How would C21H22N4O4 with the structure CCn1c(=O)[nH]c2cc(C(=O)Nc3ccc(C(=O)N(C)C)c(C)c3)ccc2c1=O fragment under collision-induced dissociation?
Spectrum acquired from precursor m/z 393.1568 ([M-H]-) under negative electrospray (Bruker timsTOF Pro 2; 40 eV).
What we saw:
idx|mz|norm. int.|ion
1|279.1139|1000|
2|393.1571|956|C21H21N4O4-
3|189.0670|428|C10H9N2O2-
4|365.1263|350|C19H17N4O4-
5|322.1205|252|C18H16N3O3-
6|75.0250|79|
7|188.0588|51|C10H8N2O2-
8|203.0815|44|C11H11N2O2-
CCS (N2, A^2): 205.8
